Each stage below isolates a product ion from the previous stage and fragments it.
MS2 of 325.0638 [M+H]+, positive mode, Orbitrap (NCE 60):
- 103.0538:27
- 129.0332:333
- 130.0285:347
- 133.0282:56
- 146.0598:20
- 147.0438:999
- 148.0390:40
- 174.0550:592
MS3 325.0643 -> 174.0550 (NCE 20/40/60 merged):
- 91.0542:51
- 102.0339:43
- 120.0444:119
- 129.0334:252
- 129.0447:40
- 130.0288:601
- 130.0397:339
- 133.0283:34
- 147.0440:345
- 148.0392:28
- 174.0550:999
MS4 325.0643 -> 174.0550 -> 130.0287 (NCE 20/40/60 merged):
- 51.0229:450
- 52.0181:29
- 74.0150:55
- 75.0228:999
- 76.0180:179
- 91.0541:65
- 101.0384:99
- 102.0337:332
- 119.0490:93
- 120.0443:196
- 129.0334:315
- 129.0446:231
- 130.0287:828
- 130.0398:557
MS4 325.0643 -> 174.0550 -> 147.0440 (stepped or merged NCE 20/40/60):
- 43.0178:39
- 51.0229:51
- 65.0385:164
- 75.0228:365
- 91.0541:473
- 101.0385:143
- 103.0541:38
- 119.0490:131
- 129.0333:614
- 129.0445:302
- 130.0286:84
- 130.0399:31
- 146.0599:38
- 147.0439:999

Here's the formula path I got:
C17H13N2O3S+ -(C7H5NOS)-> C10H8NO2+ -(C2H4O)-> C8H4NO+
C17H13N2O3S+ -(C7H5NOS)-> C10H8NO2+ -(CHN)-> C9H7O2+
formula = C17H12N2O3S
smiles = O=C1c2ccccc2C(=O)N1CCSc1nc2ccccc2o1
